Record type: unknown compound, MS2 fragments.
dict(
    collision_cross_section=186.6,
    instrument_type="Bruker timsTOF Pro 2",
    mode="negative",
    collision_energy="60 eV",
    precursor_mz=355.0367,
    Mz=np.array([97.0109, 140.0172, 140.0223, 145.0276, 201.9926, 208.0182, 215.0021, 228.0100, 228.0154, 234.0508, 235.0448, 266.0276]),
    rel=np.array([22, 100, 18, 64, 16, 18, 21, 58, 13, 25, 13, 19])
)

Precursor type [M-H]-; M(neutral) = 355.0367 + 1.0073 = 356.0440 Da.
Taking C15H11F3N2O3S from the 165 candidates at 10 ppm (-0.8 ppm error, RDBE 10).
So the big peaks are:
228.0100 C10H5F3NS-, loss of C5H5NO3
145.0276 C7H4F3-, loss of C8H6N2O3S
The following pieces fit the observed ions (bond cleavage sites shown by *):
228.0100 *c1csc(-c2cccc(C(F)(F)F)c2)n1
145.0276 *c1cccc(C(F)(F)F)c1
Record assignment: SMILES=O=C(NC1(C(=O)O)CC1)c1csc(-c2cccc(C(F)(F)F)c2)n1; formula=C15H11F3N2O3S
